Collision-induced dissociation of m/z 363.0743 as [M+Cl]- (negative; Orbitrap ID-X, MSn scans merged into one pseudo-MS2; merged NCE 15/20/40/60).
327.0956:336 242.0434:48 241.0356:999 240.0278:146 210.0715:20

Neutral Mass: 328.1046
Formula: C18H17FN2OS
Precursor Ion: C18H17ClFN2OS-
Fragments: 242.0434 C14H9FNS-, 241.0356 C14H8FNS-, 240.0278 C14H7FNS-
Smiles: CC(=O)NCCSc1c(-c2ccc(F)cc2)[nH]c2ccccc12
Name: N-[2-[[2-(4-fluorophenyl)-1H-indol-3-yl]sulfanyl]ethyl]acetamide
